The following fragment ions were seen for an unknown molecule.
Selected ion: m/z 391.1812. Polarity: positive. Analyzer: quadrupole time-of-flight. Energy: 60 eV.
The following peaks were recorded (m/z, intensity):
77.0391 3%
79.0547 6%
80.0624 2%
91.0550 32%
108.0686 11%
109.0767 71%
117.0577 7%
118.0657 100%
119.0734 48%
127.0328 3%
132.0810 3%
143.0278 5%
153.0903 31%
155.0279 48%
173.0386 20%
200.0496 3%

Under [M+H]+, neutral M equals 391.1812 - 1.0073 = 390.1739 Da.
Elemental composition C19H26N4O3S (+3.5 ppm, RDBE 9), picked from 104 formulas within 10 ppm.
Here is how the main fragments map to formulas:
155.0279 C6H7N2OS+, loss of C13H20N2O2
119.0734 C8H9N+, loss of C11H18N3O3S
118.0657 C8H8N+, loss of C11H19N3O3S
109.0767 C6H9N2+, loss of C13H18N2O3S
91.0550 C7H7+, loss of C12H20N4O3S; benzyl/tropylium
The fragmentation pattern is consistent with Cc1nn(CC(=O)NC(C)(C)C)c(C)c1S(=O)(=O)N1CCc2ccccc21, formula C19H26N4O3S.
